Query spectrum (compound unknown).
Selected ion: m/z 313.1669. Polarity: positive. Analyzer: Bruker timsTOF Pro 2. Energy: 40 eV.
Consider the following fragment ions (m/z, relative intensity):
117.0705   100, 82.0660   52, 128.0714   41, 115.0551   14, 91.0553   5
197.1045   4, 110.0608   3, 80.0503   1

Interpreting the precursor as [M+H]+ gives M = 313.1669 - 1.0073, i.e. 312.1596 Da.
A 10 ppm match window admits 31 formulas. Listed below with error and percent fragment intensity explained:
C14H21FN4O3 -0.5 ppm, 100%
C15H25N2O3P -2.1 ppm, 100%
C17H20N4O2 +3.2 ppm, 100%
C11H22F2N4O4 -4.1 ppm, 100%
Candidate C17H20N4O2 preferred (+3.2 ppm, RDBE 10); candidates such as C14H21FN4O3 achieve the same coverage only with more heteroatom kinds.
Annotated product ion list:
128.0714 C6H10NO2+, loss of C11H11N3
117.0705 C9H9+, loss of C8H12N4O2
115.0551 C9H7+, loss of C8H14N4O2
91.0553 C7H7+, loss of C10H14N4O2; benzyl/tropylium
82.0660 C5H8N+, loss of C12H13N3O2
Substructure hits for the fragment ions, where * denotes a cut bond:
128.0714 *NC1CC(C(=O)O)CC1*
117.0705 *C1CCc2ccccc21
115.0551 *C1CCc2ccccc21
91.0553 *Cc1ccccc1*
Result: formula C17H20N4O2, SMILES O=C(O)C1CC(NC2CCc3ccccc32)C(n2ccnn2)C1
